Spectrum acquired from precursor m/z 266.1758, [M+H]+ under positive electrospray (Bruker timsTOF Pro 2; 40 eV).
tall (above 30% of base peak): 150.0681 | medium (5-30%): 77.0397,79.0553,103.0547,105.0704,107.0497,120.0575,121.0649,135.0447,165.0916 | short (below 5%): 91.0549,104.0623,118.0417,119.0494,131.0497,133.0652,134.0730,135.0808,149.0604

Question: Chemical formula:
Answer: C15H23NO3
Question: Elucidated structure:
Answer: COc1cccc(C(C)NCC2(CO)CC2)c1OC
